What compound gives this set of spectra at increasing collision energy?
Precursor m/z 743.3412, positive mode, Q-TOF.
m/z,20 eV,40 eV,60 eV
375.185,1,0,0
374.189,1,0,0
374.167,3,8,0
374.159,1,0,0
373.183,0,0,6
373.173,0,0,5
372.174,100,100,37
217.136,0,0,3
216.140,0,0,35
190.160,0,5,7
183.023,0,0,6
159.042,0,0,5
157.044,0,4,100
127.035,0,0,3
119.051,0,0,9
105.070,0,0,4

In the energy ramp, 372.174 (C20H26N3O2S+) starts as the base peak and 157.044 (C6H9N2OS+) ends as it.
{"adduct": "[2M+H]+", "fragments": "372.174 C20H26N3O2S+, 216.140 C14H18NO+, 157.044 C6H9N2OS+", "formula": "C20H25N3O2S", "smiles": "Cc1cccc(C2CCCCCN2C(=O)Nc2nc3c(s2)COCC3)c1", "name": "2-(3-methylphenyl)-N-{4H,6H,7H-pyrano[4,3-d][1,3]thiazol-2-yl}azepane-1-carboxamide"}
